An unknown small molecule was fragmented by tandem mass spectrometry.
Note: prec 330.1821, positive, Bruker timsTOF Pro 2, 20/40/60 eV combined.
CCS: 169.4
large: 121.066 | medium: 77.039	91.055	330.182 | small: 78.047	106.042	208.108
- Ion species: [M+H]+
- Chemical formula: C18H23N3O3
- Structure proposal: O=C(COCc1cccc(OC)c1)N1CCCC(c2ccn[nH]2)C1
